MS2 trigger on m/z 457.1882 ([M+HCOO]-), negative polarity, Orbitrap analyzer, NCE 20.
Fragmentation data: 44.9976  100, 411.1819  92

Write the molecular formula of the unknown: C25H24N4O2
The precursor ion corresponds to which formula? C26H25N4O4-
Exercise: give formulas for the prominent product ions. 411.1819 C25H23N4O2-
Identify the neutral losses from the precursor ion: CH2O2 (formic acid from the adduct) to 411.1819
Index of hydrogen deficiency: 16
Structure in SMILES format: CC(C)Cn1c(=O)c(-c2ccc(C(=O)NCc3ccncc3)cc2)nc2ccccc21
Annotated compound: 4-[4-(2-METHYLPROPYL)-3-OXO-3,4-DIHYDROQUINOXALIN-2-YL]-N-[(PYRIDIN-4-YL)METHYL]BENZAMIDE
